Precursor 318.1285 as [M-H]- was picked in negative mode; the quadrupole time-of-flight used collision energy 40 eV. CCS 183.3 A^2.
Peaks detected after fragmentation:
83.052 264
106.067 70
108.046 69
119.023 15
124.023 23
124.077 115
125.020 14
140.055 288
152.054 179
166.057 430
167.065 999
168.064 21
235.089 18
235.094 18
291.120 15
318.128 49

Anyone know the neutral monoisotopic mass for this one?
319.1354
What's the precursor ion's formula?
C16H20N3O2S-
Fragment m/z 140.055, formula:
C7H10NS-
Proposed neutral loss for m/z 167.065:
C8H9NO2
Give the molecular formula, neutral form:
C16H21N3O2S
What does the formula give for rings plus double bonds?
8
Which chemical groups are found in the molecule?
amide; thiazole
Suggested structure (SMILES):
Cc1noc(C)c1CCC(=O)Nc1nc2c(s1)CC(C)CC2
